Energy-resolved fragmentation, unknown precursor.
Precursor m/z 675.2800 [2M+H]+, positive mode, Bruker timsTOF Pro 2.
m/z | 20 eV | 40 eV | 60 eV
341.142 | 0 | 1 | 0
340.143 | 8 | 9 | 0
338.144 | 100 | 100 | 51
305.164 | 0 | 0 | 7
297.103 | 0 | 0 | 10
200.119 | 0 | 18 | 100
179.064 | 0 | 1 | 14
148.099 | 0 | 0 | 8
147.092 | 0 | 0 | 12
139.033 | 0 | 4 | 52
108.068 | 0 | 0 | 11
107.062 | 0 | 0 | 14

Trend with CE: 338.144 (C18H20N5S+) dominant early, 200.119 (C12H14N3+) dominant late.
Question: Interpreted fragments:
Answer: 338.144 C18H20N5S+, 200.119 C12H14N3+, 139.033 C6H7N2S+, 108.068 C6H8N2+, 107.062 C6H7N2+
Question: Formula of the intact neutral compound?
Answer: C18H19N5S
Question: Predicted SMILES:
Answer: c1ccc(-c2nnc(SCc3ccnc(N)c3)n2CC=C)c(C)c1
